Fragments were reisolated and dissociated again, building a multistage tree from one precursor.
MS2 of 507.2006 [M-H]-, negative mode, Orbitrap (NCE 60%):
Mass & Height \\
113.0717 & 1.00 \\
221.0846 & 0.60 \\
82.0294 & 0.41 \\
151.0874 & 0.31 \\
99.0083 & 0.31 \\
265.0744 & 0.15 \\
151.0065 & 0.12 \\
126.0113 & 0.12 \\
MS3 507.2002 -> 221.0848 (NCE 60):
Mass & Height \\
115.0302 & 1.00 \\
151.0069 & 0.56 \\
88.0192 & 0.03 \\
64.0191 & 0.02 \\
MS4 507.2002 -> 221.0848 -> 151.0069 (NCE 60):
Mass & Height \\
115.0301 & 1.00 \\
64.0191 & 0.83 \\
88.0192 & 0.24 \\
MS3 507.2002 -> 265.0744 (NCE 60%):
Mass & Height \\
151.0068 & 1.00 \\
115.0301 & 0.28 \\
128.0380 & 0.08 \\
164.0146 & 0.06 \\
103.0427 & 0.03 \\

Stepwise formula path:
C24H32ClN4O6- -(C12H18N2O6)-> C12H14ClN2- -(C5H10)-> C7H4ClN2-
C24H32ClN4O6- -(C11H18N2O4)-> C13H14ClN2O2-
formula: C24H33ClN4O6
smiles: CCOC1OC(=O)CC1NC(=O)C1CCCN1C(=O)C(NC(=O)c1ccc(N)c(Cl)c1)C(C)(C)C
name: Belnacasan
